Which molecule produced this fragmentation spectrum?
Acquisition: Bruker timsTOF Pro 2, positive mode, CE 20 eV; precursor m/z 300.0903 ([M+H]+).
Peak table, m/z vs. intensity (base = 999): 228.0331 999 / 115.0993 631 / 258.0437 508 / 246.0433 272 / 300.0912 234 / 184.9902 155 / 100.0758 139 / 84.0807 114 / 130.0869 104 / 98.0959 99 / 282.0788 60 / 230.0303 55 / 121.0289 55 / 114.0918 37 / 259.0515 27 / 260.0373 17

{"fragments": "258.0437 C10H12NO5S+, 246.0433 C9H12NO5S+, 228.0331 C9H10NO4S+, 184.9902 C7H5O4S+, 115.0993 C6H13NO+", "formula": "C13H17NO5S", "rdbe": "6", "groups": "carboxylic acid; sulfonamide; benzene ring; morpholine", "smiles": "CCC1CN(S(=O)(=O)c2cccc(C(=O)O)c2)CCO1"}
